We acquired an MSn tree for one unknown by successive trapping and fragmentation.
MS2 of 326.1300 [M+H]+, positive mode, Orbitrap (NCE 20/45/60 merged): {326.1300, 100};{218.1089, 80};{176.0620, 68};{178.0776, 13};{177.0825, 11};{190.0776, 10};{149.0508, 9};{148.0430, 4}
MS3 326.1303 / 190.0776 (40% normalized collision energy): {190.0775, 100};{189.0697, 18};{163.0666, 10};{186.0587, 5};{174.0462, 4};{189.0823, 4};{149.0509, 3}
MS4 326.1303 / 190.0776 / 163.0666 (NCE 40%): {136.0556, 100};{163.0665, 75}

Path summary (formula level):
C18H17FN3O2+, minus C8H8O2 gives C10H9FN3+, minus CHN gives C9H8FN2+
Which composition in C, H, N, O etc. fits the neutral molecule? C18H16FN3O2
Identify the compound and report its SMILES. CN(CC1COc2ccccc2O1)c1ncnc2ccc(F)cc12
